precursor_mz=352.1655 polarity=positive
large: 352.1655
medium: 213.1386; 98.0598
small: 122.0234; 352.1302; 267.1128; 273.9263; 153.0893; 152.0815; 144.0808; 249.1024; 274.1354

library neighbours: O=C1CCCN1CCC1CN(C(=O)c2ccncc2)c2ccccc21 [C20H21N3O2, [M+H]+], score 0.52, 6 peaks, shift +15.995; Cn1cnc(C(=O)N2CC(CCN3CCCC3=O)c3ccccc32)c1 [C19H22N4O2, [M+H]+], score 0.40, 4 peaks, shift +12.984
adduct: [M+H]+
candidate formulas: C20H21N3O3 (-0.2 ppm), C11H23FN7O3P (-0.5 ppm), C14H27Cl2N5O (-3.0 ppm), C17H22FN3O4 (-3.4 ppm), C20H24ClF2N (+4.8 ppm); 27 CHNOPSFCl formulas within 5 ppm
formula: C20H21N3O3
fragments: 267.1128 C16H15N2O2+; 213.1386 C14H17N2+; 122.0234 C6H4NO2+; 98.0598 C5H8NO+
groups: amide, lactam, benzene ring, pyridine
smiles: O=C1CCCN1CCC1CN(C(=O)c2cc[nH]c(=O)c2)c2ccccc21
instrument: Orbitrap ID-X
collision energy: 20% (normalized)
